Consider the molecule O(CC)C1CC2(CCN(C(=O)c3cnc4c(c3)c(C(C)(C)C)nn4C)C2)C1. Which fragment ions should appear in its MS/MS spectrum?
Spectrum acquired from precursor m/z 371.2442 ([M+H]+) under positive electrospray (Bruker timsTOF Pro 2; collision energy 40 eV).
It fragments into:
93.0703 : 2 = C7H9+;
173.0953 : 8;
216.1138 : 100 = C12H14N3O+;
218.1294 : 6 = C12H16N3O+;
371.2451 : 8 = C21H31N4O2+
